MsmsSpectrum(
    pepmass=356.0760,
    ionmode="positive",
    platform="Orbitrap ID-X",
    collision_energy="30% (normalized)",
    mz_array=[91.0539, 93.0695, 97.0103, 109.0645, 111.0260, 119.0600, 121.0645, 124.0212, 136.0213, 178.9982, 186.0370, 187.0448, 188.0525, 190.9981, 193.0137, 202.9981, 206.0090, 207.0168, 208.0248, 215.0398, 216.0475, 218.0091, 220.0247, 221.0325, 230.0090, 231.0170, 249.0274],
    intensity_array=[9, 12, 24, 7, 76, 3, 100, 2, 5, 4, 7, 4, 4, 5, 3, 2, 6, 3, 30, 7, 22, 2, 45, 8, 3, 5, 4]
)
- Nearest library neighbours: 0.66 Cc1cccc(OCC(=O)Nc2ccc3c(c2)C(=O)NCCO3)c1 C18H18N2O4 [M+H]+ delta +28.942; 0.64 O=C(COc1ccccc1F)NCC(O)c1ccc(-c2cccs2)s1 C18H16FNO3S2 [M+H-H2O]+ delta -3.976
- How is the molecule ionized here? [M+H-H2O]+
- Neutral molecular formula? C19H19NO3S2
- Annotation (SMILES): Cc1ccccc1OCC(=O)NCC(O)(c1cccs1)c1cccs1
